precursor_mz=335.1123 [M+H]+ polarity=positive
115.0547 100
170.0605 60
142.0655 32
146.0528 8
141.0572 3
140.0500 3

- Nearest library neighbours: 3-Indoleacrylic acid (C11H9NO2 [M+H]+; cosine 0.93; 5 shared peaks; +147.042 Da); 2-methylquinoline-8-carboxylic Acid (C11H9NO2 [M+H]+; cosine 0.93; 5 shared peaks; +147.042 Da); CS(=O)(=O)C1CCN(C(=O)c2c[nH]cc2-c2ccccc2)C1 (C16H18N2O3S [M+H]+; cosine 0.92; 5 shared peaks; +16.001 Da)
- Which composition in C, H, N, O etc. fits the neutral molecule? C16H13F3N4O
- Assign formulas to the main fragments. 170.0605 C11H8NO+, 146.0528 C5H6F2N3+, 142.0655 C10H8N+
- Functional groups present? amide, benzene ring, pyridine, pyrazole, trifluoromethyl
- Give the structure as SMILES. C(C(=O)Nc1[nH]nc(C(F)(F)F)c1C)c1cnc2ccccc2c1
- Instrument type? Bruker timsTOF Pro 2
- Which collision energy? 60 eV
- Collision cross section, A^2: 180.1
